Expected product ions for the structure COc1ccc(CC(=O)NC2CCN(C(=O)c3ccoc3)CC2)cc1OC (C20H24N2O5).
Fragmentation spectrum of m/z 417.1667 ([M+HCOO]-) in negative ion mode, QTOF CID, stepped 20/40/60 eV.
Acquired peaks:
# INTENSE (over 30%)
121.0289; 136.0518; 371.1609
# MODERATE (5 to 30%)
371.1724
CCS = 201.1
